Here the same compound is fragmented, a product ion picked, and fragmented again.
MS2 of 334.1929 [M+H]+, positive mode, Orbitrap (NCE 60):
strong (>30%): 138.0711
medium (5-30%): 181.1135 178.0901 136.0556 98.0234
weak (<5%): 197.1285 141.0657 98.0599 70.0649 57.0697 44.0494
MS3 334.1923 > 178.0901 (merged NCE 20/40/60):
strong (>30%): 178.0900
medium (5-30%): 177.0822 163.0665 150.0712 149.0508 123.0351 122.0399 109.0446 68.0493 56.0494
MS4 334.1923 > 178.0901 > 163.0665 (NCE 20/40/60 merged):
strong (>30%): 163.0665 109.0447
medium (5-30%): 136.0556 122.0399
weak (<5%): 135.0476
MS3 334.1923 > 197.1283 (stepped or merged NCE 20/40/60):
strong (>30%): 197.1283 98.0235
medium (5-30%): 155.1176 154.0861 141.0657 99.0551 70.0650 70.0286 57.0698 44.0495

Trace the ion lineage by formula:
C18H25FN3O2+ -(C8H14NO2)-> C10H11FN2+ -(CH3)-> C9H8FN2+
C18H25FN3O2+ -(C8H8FN)-> C10H17N2O2+
Write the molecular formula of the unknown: C18H24FN3O2. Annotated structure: CC(C)CN1C(=O)CC(N2CCN(c3ccc(F)cc3)CC2)C1=O.
